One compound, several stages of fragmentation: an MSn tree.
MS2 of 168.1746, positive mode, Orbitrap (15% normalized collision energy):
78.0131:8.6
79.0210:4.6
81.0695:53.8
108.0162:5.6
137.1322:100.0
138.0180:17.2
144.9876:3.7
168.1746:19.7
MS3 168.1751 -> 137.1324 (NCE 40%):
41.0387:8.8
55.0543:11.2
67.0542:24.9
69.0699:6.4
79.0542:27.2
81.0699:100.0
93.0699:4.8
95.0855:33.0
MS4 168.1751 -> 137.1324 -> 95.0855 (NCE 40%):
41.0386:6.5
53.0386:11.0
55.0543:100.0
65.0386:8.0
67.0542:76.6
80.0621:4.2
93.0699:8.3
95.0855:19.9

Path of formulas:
C11H22N+ -(CH5N)-> C10H17+ -(C3H6)-> C7H11+
1. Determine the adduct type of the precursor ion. [M+H]+
2. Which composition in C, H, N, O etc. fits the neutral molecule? C11H21N
3. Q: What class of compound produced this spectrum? Monoterpenoids
4. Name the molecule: N,2,3,3-tetramethylbicyclo[2.2.1]heptan-2-amine
5. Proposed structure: CNC1(C)C2CCC(C2)C1(C)C
